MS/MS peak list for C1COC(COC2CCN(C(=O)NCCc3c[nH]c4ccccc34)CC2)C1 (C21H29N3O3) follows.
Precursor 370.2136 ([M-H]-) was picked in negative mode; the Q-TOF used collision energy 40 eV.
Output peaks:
Large (30-100%): 130.067 [C9H8N-], 185.073 [C11H9N2O-], 370.215 [C21H28N3O3-]. Medium (5-30%): 116.051 [C8H6N-]. Small (0-5%): 83.051 [C5H7O-], 101.061 [C5H9O2-], 268.142.
